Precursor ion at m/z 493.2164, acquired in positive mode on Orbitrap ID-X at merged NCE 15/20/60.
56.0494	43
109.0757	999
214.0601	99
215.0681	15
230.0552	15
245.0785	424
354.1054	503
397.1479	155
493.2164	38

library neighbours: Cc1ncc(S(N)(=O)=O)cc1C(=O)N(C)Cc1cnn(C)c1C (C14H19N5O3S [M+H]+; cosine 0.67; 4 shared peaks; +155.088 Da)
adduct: [M+H]+
formula: C23H27F3N6O3
precursor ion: C23H28F3N6O3+
smiles: COc1ccc(C2CC(C(F)(F)F)n3ncc(C(=O)N(C)Cc4cnn(C)c4C)c3N2)cc1OC
